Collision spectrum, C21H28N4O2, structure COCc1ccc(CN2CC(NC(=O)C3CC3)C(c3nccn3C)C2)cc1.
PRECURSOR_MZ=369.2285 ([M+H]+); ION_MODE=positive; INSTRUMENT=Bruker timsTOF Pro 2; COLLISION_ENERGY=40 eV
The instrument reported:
{79.055, 3} (C6H7+)
{83.061, 3} (C4H7N2+)
{91.055, 13} (C7H7+)
{103.055, 6} (C8H7+)
{105.070, 28} (C8H9+)
{107.086, 3} (C8H11+)
{109.077, 5} (C6H9N2+)
{119.050, 4} (C8H7O+)
{120.059, 5}
{121.077, 88} (C7H9N2+)
{135.081, 100} (C9H11O+)
{148.088, 7} (C8H10N3+)
{150.103, 4} (C8H12N3+)
{206.129, 10} (C11H16N3O+)
{218.129, 6} (C12H16N3O+)
{235.156, 3} (C12H19N4O+)
{255.151, 8} (C16H19N2O+)
{284.176, 10} (C17H22N3O+)
{301.203, 4} (C17H25N4O+)
{369.229, 4} (C21H29N4O2+)
Collision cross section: 194.7
